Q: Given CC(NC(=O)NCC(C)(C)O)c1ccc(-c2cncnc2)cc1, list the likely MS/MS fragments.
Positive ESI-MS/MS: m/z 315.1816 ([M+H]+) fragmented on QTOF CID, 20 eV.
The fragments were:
297.172: 100%
115.087: 97%
183.092: 97%
72.081: 97%
90.091: 28%
226.100: 11%
315.185: 3%
CCS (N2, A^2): 180.9
